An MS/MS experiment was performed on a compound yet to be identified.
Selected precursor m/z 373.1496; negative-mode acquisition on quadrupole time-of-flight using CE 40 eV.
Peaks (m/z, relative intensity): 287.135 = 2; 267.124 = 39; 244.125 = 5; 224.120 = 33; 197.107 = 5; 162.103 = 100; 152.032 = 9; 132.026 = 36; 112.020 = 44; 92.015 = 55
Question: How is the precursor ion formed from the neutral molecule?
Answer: [M+HCOO]-
Question: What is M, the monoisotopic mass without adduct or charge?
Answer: 328.1511
Question: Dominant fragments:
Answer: 162.103 C9H12N3-; 112.020 C5H3FNO-; 92.015 C5H2NO-
Question: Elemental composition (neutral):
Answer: C15H19F3N4O
Question: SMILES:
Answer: Cc1nc2c(c(N3CC(C(N)=O)C(C(F)(F)F)C3)n1)CCCC2
